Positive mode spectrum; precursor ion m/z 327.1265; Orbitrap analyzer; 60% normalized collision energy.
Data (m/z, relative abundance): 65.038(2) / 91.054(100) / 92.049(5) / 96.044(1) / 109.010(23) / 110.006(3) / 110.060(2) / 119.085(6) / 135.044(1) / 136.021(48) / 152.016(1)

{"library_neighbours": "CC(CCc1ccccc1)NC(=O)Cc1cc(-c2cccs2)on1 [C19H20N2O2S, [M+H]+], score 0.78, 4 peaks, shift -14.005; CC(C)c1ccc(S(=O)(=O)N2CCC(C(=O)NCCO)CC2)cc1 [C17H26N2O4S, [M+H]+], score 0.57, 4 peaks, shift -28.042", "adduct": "[M+H]+", "formula": "C17H18N4OS", "fragments": "119.085 C9H11+; 91.054 C7H7+", "diagnostic_ions": "91.054 = benzyl/tropylium", "smiles": "CCC(C(=O)NCc1cn(-c2cccs2)nn1)c1ccccc1"}
